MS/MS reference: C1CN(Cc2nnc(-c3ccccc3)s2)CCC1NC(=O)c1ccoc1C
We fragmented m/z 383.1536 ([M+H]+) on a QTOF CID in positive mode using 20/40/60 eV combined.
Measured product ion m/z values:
109.0289: 1.000 <C6H5O2+> | 178.0868: 0.339 <C10H12NO2+> | 221.1294: 0.986 <C12H17N2O2+> | 383.1539: 0.220 <C20H23N4O2S+>
CCS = 195.3
